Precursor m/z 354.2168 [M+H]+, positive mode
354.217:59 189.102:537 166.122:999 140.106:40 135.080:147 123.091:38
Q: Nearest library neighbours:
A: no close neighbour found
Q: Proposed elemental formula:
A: C21H27N3O2
Q: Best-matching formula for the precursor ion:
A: C21H28N3O2+
Q: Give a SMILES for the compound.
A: c1cccnc1C1(CNC(=O)N(C)Cc2cc(C)ccc2OC)CCC1
Q: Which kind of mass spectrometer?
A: Orbitrap ID-X
Q: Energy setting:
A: NCE 15
